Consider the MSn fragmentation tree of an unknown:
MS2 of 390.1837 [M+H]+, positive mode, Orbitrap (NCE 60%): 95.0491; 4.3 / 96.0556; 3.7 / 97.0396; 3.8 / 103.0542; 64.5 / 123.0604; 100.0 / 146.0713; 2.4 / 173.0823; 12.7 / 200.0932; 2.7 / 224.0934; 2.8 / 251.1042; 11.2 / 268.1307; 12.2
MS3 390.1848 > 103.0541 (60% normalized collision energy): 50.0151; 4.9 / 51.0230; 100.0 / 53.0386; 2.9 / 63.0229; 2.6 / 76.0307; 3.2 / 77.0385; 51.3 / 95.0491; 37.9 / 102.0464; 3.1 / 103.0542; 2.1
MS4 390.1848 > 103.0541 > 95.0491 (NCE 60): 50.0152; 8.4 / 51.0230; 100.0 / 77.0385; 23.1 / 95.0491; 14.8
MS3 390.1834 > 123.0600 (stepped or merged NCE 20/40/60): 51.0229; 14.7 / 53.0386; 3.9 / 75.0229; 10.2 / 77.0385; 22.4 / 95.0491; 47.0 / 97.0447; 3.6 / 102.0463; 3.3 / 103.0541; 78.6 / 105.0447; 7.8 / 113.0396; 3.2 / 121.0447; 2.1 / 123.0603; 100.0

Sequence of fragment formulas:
C21H21FN7+ -(C13H14FN7)-> C8H7+
C21H21FN7+ -(C13H13N7)-> C8H8F+
1. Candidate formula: C21H20FN7
2. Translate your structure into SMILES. CC(Nc1cc(-c2cnn(C)c2)cc(Nc2cnccn2)n1)c1ccc(F)cc1
3. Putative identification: ilginatinib
